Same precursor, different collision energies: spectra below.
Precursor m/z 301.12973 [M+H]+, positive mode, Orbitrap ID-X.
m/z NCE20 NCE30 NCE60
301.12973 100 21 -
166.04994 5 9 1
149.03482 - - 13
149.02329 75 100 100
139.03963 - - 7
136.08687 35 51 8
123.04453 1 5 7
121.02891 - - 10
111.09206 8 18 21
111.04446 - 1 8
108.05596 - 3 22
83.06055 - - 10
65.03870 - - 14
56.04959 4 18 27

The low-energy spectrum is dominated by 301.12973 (C15H17N4O3+), the high-energy spectrum by 149.02329 (C8H5O3+).
Q: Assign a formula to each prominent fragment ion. 149.03482 C7H5N2O2+, 149.02329 C8H5O3+, 136.08687 C7H10N3+, 111.09206 C6H11N2+, 108.05596 C5H6N3+, 65.03870 C5H5+
Formula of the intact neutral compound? C15H16N4O3
Structure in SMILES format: CCn1cc(C=NNC(=O)c2ccc3c(c2)OCO3)c(C)n1
